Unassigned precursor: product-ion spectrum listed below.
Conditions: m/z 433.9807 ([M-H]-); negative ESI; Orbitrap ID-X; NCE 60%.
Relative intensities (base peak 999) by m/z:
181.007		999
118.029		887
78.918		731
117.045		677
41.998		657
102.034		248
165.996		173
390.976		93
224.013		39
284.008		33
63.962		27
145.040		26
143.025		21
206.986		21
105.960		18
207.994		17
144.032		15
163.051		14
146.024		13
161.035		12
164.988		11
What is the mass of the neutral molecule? 434.9888. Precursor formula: C17H13BrN3O4S-. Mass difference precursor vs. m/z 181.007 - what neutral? C10H8BrNO2. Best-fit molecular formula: C17H14BrN3O4S. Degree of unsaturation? 12. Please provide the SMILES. Cc1cc(Br)ccc1CC(=O)NS(=O)(=O)c1cccc(-c2nnco2)c1.
